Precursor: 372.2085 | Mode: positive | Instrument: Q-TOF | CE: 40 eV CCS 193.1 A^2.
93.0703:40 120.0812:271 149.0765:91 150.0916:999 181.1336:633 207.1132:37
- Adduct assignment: [M+H]+
- Top-ranked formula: C21H26FN3O2
- What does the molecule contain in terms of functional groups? methoxy; urea; benzene ring; pyridine; aryl fluoride
- Can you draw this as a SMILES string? COc1c(C)cnc(CN(C)C(=O)NC2CCCc3ccc(F)cc32)c1C
